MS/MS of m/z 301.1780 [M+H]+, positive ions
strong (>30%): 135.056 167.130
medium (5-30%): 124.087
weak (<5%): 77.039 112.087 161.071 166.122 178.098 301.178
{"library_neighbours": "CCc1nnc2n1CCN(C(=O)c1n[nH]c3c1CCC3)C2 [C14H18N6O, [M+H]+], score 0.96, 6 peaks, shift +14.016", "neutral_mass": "300.1699", "formula": "C15H20N6O", "smiles": "CC(C)c1nnc2n1CCN(C(=O)c1n[nH]c3c1CCC3)C2", "instrument": "Bruker timsTOF Pro 2", "collision_energy": "40 eV", "ccs": "175.8"}
